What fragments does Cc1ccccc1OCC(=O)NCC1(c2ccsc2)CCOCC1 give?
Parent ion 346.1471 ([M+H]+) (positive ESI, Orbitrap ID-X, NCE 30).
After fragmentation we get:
strong (>30%): 83.0488 [C5H7O+] 97.0644 [C6H9O+] 121.0644 [C8H9O+] 135.0260 [C8H7S+] 137.0417 [C8H9S+] 163.0575 [C10H11S+] 166.0862 [C9H12NO2+] 181.0683 [C10H13OS+]
